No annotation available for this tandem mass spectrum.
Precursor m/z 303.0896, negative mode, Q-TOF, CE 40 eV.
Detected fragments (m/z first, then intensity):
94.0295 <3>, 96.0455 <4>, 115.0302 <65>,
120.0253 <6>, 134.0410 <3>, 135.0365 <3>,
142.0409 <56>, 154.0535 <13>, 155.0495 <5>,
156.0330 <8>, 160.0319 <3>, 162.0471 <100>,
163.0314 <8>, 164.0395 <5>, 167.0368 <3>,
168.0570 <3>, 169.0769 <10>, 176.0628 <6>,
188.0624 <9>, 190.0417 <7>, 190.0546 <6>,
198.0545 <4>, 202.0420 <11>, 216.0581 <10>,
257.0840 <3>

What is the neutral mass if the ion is [M-H]-? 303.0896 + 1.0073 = 304.0969 Da.
Mass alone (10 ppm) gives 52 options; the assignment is C14H13FN4O3, error -1.0 ppm, RDBE 10.
Fragment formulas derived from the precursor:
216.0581 C11H7FN3O-, loss of C3H5NO2
202.0420 C10H5FN3O-, loss of C4H7NO2
198.0545 C12H8NO2-, loss of C2H4FN3O
190.0417 C9H5FN3O-, loss of C5H7NO2
162.0471 C8H5FN3-, loss of C6H7NO3
156.0330 C9H4N2O-, loss of C5H8FN2O2
142.0409 C8H4N3-, loss of C6H8FNO3
Structure: n1(-c2ccc(C(=O)N(CC(=O)O)C3CC3)cc2F)cncn1 (C14H13FN4O3).
